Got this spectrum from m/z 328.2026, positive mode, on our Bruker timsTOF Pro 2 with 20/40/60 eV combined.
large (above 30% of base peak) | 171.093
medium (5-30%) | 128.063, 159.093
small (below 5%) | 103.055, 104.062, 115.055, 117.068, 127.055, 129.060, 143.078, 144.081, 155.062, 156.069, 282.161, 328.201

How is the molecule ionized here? [M+H]+. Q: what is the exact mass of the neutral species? 327.1947. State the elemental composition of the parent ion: C19H26N3O2+. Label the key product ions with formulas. 171.093 C11H11N2+; 159.093 C10H11N2+; 144.081 C10H10N+. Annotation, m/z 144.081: C10H10N+. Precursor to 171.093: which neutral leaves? C8H15NO2. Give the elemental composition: C19H25N3O2. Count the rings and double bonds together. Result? 9. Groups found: amide, benzene ring, pyrazole. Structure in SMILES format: CCOC1CC(CC(=O)NCc2ccc(-n3cccn3)cc2C)C1.
